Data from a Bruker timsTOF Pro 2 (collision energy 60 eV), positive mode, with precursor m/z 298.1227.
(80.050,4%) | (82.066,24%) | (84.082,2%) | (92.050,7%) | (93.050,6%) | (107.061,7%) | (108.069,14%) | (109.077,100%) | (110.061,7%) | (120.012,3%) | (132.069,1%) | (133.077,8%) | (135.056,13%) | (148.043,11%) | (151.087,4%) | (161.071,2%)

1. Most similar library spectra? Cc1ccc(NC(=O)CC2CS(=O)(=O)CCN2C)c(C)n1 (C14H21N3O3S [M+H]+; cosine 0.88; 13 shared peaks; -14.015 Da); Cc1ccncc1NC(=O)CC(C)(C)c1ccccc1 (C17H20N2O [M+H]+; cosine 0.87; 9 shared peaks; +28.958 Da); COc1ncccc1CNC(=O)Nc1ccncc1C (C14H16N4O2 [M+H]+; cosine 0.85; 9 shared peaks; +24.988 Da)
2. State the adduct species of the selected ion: [M+H]+
3. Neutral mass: 297.1147
4. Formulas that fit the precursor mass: C13H16F5NO (+0.7 ppm), C13H19N3O3S (+2.4 ppm), C12H24ClNO3S (-3.8 ppm), C11H21FNO5P (+4.3 ppm); 31 CHNOPSFCl formulas within 10 ppm
5. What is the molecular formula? C13H19N3O3S
6. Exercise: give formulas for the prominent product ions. 148.043 C5H10NO2S+; 135.056 C7H7N2O+; 133.077 C8H9N2+; 110.061 C6H8NO+; 109.077 C6H9N2+; 108.069 C6H8N2+; 92.050 C6H6N+; 82.066 C5H8N+
7. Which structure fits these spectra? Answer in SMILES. Cc1ncccc1NC(=O)CC1CS(=O)(=O)CCN1C
